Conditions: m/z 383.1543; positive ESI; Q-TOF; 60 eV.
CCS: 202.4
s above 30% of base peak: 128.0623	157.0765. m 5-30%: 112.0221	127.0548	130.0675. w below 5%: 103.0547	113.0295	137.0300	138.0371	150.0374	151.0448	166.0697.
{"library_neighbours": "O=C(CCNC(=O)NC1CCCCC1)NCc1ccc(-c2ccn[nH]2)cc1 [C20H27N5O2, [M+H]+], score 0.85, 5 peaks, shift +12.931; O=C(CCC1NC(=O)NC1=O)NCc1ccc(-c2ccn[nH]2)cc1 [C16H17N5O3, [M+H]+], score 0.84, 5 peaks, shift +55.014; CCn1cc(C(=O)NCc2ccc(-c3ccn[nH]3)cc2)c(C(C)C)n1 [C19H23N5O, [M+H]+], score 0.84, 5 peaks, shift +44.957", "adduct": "[M+H]+", "formula": "C20H22N4O2S", "smiles": "C1COCC(c2nc(C)c(C(=O)NCc3ccc(-c4ccn[nH]4)cc3)s2)C1"}
